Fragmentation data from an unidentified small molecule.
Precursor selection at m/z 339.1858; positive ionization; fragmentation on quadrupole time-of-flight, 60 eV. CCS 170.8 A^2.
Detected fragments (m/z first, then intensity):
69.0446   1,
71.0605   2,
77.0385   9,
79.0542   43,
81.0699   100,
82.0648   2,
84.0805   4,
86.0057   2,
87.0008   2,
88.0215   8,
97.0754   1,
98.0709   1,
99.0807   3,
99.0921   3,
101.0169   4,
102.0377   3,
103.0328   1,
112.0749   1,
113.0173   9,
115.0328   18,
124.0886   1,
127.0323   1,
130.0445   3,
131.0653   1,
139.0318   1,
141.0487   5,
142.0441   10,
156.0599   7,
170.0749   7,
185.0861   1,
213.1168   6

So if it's [M+H]+, the molecule itself is 339.1858 - 1.0073 = 338.1785 Da.
Of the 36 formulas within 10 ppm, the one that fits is C16H26N4O2S (+2.6 ppm, RDBE 6).
MS2 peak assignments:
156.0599 C6H10N3S+, loss of C10H17NO2
142.0441 C5H8N3S+, loss of C11H19NO2
115.0328 C4H7N2S+, loss of C12H20N2O2
113.0173 C4H5N2S+, loss of C12H22N2O2
81.0699 C6H9+, loss of C10H18N4O2S
79.0542 C6H7+, loss of C10H20N4O2S
77.0385 C6H5+, loss of C10H22N4O2S
Confirmed: CCc1nsc(N2CCCN(C(=O)C3CCC(CC)O3)CC2)n1 (C16H26N4O2S).
